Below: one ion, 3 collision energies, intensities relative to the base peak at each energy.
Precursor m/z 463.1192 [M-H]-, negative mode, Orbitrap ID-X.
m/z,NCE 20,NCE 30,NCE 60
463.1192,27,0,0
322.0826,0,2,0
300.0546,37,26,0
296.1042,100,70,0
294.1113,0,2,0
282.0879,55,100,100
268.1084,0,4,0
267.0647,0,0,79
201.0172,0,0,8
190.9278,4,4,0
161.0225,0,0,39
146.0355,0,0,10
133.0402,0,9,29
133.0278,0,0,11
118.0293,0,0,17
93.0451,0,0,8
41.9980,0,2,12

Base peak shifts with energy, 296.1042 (C16H14N3O3-) first, then 282.0879 (C15H12N3O3-) at the top of the ramp.
1. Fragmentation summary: 296.1042 C16H14N3O3-, 282.0879 C15H12N3O3-, 146.0355 C7H4N3O-, 41.9980 CNO-
2. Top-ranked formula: C24H21ClN4O4
3. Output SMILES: COc1ccc(Cn2c(=O)c3ncccc3n(CC(=O)NCc3ccccc3Cl)c2=O)cc1
